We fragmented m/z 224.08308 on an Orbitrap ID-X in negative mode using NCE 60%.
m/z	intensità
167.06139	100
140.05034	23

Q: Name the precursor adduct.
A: [M-H]-
Q: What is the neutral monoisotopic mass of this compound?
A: 225.0902
Q: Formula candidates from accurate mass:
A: C5H13ClFN7 (-0.6 ppm), C13H11N3O (+0.6 ppm), C10H12FN3O2 (-4.4 ppm)
Q: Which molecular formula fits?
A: C13H11N3O
Q: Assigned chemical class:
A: Pyridoindoles
Q: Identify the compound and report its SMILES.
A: CNC(=O)c1cc2c(cn1)[nH]c1ccccc12
